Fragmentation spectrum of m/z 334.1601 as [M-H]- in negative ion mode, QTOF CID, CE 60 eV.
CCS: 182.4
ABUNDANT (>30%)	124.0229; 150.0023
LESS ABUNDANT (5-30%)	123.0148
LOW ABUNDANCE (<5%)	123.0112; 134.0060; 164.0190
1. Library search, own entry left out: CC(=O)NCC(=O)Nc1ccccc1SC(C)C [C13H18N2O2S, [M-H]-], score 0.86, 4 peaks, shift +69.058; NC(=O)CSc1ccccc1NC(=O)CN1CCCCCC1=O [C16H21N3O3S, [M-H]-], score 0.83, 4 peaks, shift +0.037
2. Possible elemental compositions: C10H25N9S2 (-0.2 ppm), C17H25N3O2S (+1.9 ppm), C15H30NO3PS (-3.1 ppm), C14H27Cl2N5 (+9.0 ppm); 36 CHNOPSFCl formulas within 10 ppm
3. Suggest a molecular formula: C17H25N3O2S
4. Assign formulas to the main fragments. 150.0023 C7H4NOS-; 124.0229 C6H6NS-; 123.0148 C6H5NS-
5. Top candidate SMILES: CN(CC(=O)Nc1ccccc1SCC(N)=O)C1CCCCC1
